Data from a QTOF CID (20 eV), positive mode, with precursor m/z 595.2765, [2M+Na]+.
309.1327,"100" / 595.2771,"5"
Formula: C15H18N4O2
